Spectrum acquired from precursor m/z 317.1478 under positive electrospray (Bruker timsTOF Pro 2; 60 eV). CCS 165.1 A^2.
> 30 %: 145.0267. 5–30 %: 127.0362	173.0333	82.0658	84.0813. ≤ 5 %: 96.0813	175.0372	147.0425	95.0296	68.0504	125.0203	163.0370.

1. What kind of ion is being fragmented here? [M+H]+
2. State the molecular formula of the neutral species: C15H19F3N2O2
3. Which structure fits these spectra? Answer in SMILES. C(Oc1ccc(C(F)(F)F)cc1)C(=O)N1CCCC(NC)C1
